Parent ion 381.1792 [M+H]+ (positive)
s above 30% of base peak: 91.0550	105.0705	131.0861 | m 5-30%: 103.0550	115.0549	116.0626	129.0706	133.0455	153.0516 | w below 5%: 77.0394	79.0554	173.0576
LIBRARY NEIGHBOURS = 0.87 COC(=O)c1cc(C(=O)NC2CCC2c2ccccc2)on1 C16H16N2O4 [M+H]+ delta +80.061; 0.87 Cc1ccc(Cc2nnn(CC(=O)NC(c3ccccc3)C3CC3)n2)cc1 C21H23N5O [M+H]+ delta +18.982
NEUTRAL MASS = 380.1712
CANDIDATE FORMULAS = C15H29FN4O2S2 (+0.9 ppm), C15H29N2O7P (+1.8 ppm), C20H23F3N2O2 (+2.0 ppm), C19H25FN2O5 (-7.4 ppm); 88 CHNOPSFCl formulas within 10 ppm
FORMULA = C20H23F3N2O2
PRECURSOR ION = C20H24F3N2O2+
FRAGMENTS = 173.0576 C9H8F3+; 153.0516 C9H7F2+; 116.0626 C9H8+
SMILES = FC(F)(F)c1ccc(C(C)NC(=O)NCC(O)CCc2ccccc2)cc1
INSTRUMENT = Bruker timsTOF Pro 2
COLLISION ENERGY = 60 eV
CCS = 188.2
